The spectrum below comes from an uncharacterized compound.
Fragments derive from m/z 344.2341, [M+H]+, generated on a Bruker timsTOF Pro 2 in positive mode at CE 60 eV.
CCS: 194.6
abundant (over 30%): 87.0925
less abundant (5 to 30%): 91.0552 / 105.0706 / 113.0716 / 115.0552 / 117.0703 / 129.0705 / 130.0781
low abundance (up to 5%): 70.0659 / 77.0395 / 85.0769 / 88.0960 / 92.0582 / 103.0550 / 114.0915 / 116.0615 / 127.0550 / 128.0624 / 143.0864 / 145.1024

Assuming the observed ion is [M+H]+, M is 344.2341 - 1.0073 = 343.2268 Da.
Entry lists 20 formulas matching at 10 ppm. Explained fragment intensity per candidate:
C20H29N3O2 +2.5 ppm, 98%
C13H26FN9O +7.0 ppm, 88%
C15H27F2N7 -8.1 ppm, 84%
Result: C20H29N3O2 explains the most MS/MS signal at +2.5 ppm, RDBE 8.
Product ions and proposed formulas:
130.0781 C10H10+, loss of C10H20N3O2
117.0703 C9H9+, loss of C11H21N3O2
115.0552 C9H7+, loss of C11H23N3O2
113.0716 C5H9N2O+, loss of C15H21NO
105.0706 C8H9+, loss of C12H21N3O2
91.0552 C7H7+, loss of C13H23N3O2
87.0925 C4H11N2+, loss of C16H19NO2
Matched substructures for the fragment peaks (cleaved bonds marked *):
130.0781 *C1CC(*)(c2ccccc2)C1
105.0706 *C(*)(C)c1ccccc1
87.0925 *N1CCN(*)CC1
Final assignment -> N-(3-methyl-3-phenylcyclobutyl)-4-(2-methylpropanoyl)piperazine-1-carboxamide, C20H29N3O2, C1C(NC(=O)N2CCN(C(=O)C(C)C)CC2)CC1(C)c1ccccc1
